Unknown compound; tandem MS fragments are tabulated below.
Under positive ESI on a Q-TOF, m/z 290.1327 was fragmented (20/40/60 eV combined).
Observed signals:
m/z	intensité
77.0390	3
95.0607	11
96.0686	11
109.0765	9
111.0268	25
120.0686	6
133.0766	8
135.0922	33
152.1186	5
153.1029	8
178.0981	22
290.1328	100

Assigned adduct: [M+H]+. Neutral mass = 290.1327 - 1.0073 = 289.1254 Da.
Of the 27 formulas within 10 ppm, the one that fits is C15H19N3OS (+1.9 ppm, RDBE 8).
Breaking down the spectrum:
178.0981 C9H12N3O+, loss of C6H8S
152.1186 C8H14N3+, loss of C7H6OS
135.0922 C8H11N2+, loss of C7H9NOS
133.0766 C8H9N2+, loss of C7H11NOS
120.0686 C7H8N2+, loss of C8H12NOS
111.0268 C6H7S+, loss of C9H13N3O
109.0765 C6H9N2+, loss of C9H11NOS
96.0686 C5H8N2+, loss of C10H12NOS
95.0607 C5H7N2+, loss of C10H13NOS
Which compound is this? N-{2-methyl-5H,6H,7H,8H-imidazo[1,2-a]pyridin-6-yl}-2-(thiophen-3-yl)propanamide, C15H19N3OS, SMILES c12nc(C)cn1CC(NC(=O)C(C)c1ccsc1)CC2.
